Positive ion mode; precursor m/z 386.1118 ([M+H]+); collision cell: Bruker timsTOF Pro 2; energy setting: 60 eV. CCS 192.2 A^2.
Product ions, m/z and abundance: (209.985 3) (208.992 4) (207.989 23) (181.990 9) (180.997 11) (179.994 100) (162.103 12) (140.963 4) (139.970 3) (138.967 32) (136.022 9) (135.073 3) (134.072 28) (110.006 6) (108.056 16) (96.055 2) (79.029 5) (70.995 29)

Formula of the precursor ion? C18H20N5OS2+. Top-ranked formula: C18H19N5OS2. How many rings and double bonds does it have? 12. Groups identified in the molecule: amide; aniline nitrogen; piperidine; thiophene; thiazole; pyrimidine. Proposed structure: Cc1nc(-c2ccsc2)sc1C(=O)NC1CCCN(c2ncccn2)C1.
